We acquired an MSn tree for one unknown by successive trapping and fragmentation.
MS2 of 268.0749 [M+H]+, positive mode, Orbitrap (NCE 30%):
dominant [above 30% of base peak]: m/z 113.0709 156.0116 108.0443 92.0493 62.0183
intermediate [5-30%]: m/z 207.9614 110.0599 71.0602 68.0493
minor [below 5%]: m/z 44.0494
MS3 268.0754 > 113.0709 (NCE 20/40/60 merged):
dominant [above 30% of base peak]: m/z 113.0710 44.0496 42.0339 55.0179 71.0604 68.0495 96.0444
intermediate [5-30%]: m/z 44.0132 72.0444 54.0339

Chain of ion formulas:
C11H14N3O3S+ -(C6H5NO2S)-> C5H9N2O+
Formula	C11H13N3O3S
Class	Benzenoids > Benzene and substituted derivatives > Benzenesulfonamides
Name	sulfisoxazole
Smiles	Cc1noc(NS(=O)(=O)c2ccc(N)cc2)c1C
